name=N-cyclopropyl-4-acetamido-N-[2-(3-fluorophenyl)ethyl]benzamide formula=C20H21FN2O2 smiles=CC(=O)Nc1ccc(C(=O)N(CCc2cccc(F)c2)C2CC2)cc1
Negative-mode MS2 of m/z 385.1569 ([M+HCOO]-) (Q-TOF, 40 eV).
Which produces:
S 30-100%: 189.0661 [C10H9N2O2-]	217.0982 [C12H13N2O2-]	339.1506 [C20H20FN2O2-]
M 5-30%: 133.0534 [C8H7NO-]	134.0610 [C8H8NO-]	175.0881 [C10H11N2O-]	229.0980 [C13H13N2O2-]
